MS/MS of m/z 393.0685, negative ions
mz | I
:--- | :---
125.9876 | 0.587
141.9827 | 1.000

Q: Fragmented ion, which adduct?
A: [M-H]-
Q: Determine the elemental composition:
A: C18H19ClN2O4S
Q: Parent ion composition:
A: C18H18ClN2O4S-
Q: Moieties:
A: lactam; phenol; aniline nitrogen; sulfonamide; benzene ring; aryl chloride
Q: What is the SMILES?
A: C1CCC(=O)N(Cc2cccc(NS(=O)(=O)c3cccc(Cl)c3O)c2)C1
Q: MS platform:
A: Bruker timsTOF Pro 2
Q: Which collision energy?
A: 60 eV
Q: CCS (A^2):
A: 182.1
